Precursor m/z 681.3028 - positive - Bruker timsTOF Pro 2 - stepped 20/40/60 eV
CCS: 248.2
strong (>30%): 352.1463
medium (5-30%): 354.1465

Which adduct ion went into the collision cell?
[2M+Na]+
Neutral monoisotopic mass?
329.1562
Which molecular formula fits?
C18H23N3OS
Annotate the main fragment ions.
352.1463 C18H23N3NaOS+
